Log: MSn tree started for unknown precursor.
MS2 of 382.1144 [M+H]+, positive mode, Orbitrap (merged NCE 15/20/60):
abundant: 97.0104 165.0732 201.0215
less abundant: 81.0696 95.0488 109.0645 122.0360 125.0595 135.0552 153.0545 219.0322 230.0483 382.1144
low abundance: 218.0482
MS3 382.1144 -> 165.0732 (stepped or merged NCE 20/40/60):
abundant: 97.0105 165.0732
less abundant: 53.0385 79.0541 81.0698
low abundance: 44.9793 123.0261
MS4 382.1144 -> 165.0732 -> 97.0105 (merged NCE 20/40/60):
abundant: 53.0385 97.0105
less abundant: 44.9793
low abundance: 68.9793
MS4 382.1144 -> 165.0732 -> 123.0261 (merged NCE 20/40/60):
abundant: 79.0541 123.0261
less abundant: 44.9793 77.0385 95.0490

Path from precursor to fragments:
C18H24NO4S2+ -(C8H11NO4S)-> C10H13S+ -(C5H8)-> C5H5S+
C18H24NO4S2+ -(C8H11NO4S)-> C10H13S+ -(C3H6)-> C7H7S+
Molecular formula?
C18H23NO4S2
Can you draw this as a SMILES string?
COc1ccc(S(=O)(=O)NCC2(c3cccs3)CCCC2)c(OC)c1
